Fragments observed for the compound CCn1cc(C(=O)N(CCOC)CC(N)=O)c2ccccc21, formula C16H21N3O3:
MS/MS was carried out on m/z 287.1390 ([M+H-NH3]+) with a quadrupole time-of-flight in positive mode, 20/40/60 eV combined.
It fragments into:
mz 287.1387 intensity 21 "C16H19N2O3+"
mz 190.0434 intensity 169
mz 172.0761 intensity 1000 "C11H10NO+"
mz 157.0533 intensity 24 "C10H7NO+"
mz 144.0445 intensity 180 "C9H6NO+"
mz 139.0501 intensity 53 "C6H7N2O2+"
mz 135.0445 intensity 110
mz 129.0577 intensity 39 "C9H7N+"
mz 116.0498 intensity 134 "C8H6N+"
mz 89.0388 intensity 35
